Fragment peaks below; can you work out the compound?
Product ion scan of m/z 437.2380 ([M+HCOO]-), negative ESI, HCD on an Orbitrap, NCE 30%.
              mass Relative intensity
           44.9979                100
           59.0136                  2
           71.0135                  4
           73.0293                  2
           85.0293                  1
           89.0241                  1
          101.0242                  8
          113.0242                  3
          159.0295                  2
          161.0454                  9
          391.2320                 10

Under [M+HCOO]-, neutral M equals 437.2380 - 44.9982 = 392.2398 Da.
Neutral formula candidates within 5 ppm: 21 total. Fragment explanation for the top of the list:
C18H31F3N4O2 -0.3 ppm, 100%
C16H28N10O2 +0.3 ppm, 100%
C19H36O8 -3.1 ppm, 100%
C23H36O3S +3.3 ppm, 100%
C15H32N6O6 +3.7 ppm, 100%
Rather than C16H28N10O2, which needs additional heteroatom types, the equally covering C19H36O8 is selected (-3.1 ppm, RDBE 2).
Breaking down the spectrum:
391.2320 C19H35O8-, loss of formic acid from the adduct (CH2O2)
161.0454 C6H9O5-, loss of C14H28O5
113.0242 C5H5O3-, loss of C15H32O7; hexuronic-acid or hexose ring fragment
101.0242 C4H5O3-, loss of C16H32O7
71.0135 C3H3O2-, loss of C17H34O8
44.9979 CHO2-, loss of C19H36O8
Proposed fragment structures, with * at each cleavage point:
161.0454 *C1OC(CO)C(O)C(O)C1O
101.0242 *C(O)C(O)C(*)CO
71.0135 *C(O)C(*)CO
The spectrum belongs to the C19H36O8 compound CC(O)CCC1C(COC2OC(CO)C(O)C(O)C2O)CC(O)CC1(C)C.
Which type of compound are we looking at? Prenol lipids / Terpene glycosides
